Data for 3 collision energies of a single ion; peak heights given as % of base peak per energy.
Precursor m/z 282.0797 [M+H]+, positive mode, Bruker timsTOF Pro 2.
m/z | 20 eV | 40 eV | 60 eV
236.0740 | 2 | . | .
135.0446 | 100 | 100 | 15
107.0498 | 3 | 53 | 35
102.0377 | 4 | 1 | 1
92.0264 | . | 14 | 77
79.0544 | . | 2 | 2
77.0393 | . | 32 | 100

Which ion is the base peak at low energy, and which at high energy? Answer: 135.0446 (C8H7O2+) and 77.0393 (C6H5+), respectively.
Which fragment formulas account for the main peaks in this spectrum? 135.0446 C8H7O2+; 107.0498 C7H7O+; 92.0264 C6H4O+; 77.0393 C6H5+. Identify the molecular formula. C13H15NO4S. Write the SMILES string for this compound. COc1cccc(C(=O)NC2(C(=O)O)CCSC2)c1. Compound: 3-(3-methoxybenzamido)thiolane-3-carboxylic acid.
